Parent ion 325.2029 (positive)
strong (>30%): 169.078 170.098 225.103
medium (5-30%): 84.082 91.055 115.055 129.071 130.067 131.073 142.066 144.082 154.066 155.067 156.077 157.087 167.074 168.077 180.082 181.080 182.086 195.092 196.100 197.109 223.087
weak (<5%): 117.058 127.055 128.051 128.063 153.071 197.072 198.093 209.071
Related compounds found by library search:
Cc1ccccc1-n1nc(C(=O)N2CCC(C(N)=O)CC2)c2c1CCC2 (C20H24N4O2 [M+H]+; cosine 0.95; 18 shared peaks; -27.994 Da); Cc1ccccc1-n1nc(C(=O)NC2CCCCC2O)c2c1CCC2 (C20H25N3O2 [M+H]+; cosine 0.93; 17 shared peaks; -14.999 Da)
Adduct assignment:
[M+H]+
Anyone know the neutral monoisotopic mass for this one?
324.1950
Chemical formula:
C19H24N4O
What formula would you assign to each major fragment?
225.103 C14H13N2O+, 223.087 C14H11N2O+, 197.109 C13H13N2+, 196.100 C13H12N2+, 182.086 C12H10N2+, 169.078 C11H9N2+, 91.055 C7H7+, 84.082 C5H10N+
Substructures:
amide, primary amine, benzene ring, pyrrolidine, pyrazole
Annotated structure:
Cc1ccccc1-n1nc(C(=O)N2CCCC2CN)c2c1CCC2
Identify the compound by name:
1-{1-[1-(2-methylphenyl)-1H,4H,5H,6H-cyclopenta[c]pyrazole-3-carbonyl]pyrrolidin-2-yl}methanamine
MS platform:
Bruker timsTOF Pro 2
Collision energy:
60 eV
CCS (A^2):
188.5
